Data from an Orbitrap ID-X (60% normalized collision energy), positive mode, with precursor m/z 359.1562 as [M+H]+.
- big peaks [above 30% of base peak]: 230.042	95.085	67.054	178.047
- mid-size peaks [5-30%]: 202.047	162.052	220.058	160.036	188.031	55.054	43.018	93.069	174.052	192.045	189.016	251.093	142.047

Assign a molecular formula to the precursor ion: C17H22F3N2O3+. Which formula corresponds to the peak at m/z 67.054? C5H7+. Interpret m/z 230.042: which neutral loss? C7H15NO. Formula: C17H21F3N2O3. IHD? 7. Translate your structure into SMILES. CC(=O)Nc1cc(C(=O)NC2CCC(CO)CC2)cc(C(F)(F)F)c1.
